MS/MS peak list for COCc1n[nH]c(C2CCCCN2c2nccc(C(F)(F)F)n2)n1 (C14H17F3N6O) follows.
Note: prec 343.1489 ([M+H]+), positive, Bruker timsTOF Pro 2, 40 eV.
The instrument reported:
large [> 30 %]: 230.091 [C10H11F3N3+]
medium [5–30 %]: 176.044 [C6H5F3N3+], 202.060 [C8H7F3N3+], 216.075 [C9H9F3N3+], 242.091
small [≤ 5 %]: 82.040 [C3H4N3+], 148.088
